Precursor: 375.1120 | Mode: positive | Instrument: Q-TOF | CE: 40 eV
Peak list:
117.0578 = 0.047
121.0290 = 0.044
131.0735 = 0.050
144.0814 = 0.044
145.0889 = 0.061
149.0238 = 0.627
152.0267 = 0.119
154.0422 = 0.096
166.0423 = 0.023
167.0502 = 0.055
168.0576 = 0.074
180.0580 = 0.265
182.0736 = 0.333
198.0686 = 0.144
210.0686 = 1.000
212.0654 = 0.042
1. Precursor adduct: [M+H]+
2. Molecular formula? C19H19ClN2O4
3. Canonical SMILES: C1COCCN1c1ccc(Cl)cc1CNC(=O)c1ccc(C(=O)O)cc1
